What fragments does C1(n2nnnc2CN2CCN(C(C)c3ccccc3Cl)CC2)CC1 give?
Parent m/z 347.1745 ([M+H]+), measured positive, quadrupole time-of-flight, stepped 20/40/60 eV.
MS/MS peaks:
ion at 70.0651, 8 / ion at 77.0386, 12 / ion at 84.0679, 3 / ion at 99.0920, 50 / ion at 103.0547, 52 / ion at 139.0314, 64 / ion at 180.0581, 4 / ion at 209.1513, 9 / ion at 237.1158, 100 / ion at 347.1752, 28
